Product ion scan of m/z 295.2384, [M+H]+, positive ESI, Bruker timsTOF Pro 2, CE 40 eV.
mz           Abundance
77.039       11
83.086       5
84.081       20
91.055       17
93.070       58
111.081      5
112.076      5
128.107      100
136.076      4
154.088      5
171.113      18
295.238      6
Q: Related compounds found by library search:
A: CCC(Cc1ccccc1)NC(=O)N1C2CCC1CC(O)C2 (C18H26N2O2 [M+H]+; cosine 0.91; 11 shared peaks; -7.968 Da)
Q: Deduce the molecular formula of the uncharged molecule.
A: C17H30N2O2
Q: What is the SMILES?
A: CC(CC1CCCCC1)NC(=O)N1C2CCC1CC(O)C2
